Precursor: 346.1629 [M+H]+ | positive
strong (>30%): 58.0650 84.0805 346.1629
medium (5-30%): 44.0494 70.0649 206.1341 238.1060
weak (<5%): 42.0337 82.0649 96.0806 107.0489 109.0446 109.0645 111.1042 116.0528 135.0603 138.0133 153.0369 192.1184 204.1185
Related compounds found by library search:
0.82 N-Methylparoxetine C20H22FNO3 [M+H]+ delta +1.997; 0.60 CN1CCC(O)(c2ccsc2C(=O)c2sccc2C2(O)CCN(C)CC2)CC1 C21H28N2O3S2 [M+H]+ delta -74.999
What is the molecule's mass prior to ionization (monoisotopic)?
345.1563
Predicted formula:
C20H24FNOS
The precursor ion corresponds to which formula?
C20H25FNOS+
Give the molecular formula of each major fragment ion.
206.1341 C13H17FN+, 84.0805 C5H10N+, 58.0650 C3H8N+
What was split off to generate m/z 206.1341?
C7H8OS
Substructures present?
methoxy; tertiary amine; thioether; benzene ring; piperidine; aryl fluoride
Which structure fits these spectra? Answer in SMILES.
COc1ccc(SCC2CN(C)CCC2c2ccc(F)cc2)cc1
State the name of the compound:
4-({[4-(4-fluorophenyl)-1-methyl-3-piperidinyl]methyl}sulfanyl)phenyl methyl ether
Which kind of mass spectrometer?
Orbitrap ID-X
Which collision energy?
merged NCE 20/45/60
